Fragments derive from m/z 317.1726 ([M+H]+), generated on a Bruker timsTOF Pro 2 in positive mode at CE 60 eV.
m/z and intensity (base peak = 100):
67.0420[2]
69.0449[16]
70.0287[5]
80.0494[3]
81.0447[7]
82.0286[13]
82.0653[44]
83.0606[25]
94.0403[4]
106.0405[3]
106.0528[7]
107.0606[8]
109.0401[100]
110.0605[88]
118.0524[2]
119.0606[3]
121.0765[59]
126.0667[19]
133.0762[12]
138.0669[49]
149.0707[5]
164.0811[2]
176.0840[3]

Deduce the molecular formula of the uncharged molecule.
C15H20N6O2
Putative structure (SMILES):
COc1ccnc(NCC2CC(=O)N(C)C2c2nccn2C)n1
Name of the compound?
(4S,5R)-4-{[(4-methoxypyrimidin-2-yl)amino]methyl}-1-methyl-5-(1-methyl-1H-imidazol-2-yl)pyrrolidin-2-one
